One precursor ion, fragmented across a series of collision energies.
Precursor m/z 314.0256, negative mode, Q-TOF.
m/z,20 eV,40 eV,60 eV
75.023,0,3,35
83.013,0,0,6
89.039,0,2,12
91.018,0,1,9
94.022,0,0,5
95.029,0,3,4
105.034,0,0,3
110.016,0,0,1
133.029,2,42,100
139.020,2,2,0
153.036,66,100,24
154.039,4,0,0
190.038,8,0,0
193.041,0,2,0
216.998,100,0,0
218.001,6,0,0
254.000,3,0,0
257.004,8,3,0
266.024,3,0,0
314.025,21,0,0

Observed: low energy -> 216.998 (C8H6FO4S-) base peak; high energy -> 133.029 (C8H5O2-) base peak.
How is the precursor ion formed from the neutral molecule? [M-H]-
List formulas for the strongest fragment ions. 216.998 C8H6FO4S-; 153.036 C8H6FO2-; 133.029 C8H5O2-; 89.039 C7H5-; 75.023 C6H3-
Molecular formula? C11H10FN3O5S
Tentative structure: COC(=O)c1ccc(S(=O)(=O)Nc2noc(C)n2)c(F)c1
Common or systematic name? methyl 3-fluoro-4-[(5-methyl-1,2,4-oxadiazol-3-yl)sulfamoyl]benzoate
